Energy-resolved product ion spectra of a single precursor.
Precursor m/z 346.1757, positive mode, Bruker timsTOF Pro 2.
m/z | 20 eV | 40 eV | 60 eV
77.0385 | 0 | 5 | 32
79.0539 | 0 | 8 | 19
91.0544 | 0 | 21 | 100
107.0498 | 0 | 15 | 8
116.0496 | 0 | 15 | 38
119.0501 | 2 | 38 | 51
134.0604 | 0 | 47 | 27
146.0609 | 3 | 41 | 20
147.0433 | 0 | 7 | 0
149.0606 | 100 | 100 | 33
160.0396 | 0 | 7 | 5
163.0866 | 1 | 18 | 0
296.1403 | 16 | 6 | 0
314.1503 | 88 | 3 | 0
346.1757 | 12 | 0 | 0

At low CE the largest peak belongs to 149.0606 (C9H9O2+); by high CE, 91.0544 (C7H7+) is largest.
{"adduct": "[M+H]+", "fragments": "314.1503 C17H20N3O3+; 296.1403 C17H18N3O2+; 163.0866 C9H11N2O+; 149.0606 C9H9O2+; 146.0609 C9H8NO+; 134.0604 C8H8NO+; 119.0501 C8H7O+; 116.0496 C8H6N+", "formula": "C18H23N3O4", "smiles": "o1nc(C)nc1C1CC(O)C(CNC(=O)c2ccccc2COC)C1"}
